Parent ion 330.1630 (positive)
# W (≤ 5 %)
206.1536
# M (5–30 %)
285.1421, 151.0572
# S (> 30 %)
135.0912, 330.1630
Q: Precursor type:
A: [M+H]+
Q: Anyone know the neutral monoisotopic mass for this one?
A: 329.1562
Q: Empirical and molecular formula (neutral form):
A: C18H23N3OS
Q: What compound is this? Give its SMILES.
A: Cn1nc(CNC(=O)C2(c3cccs3)CCCC2)cc1C1CC1
Q: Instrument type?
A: Orbitrap ID-X
Q: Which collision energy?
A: NCE 20
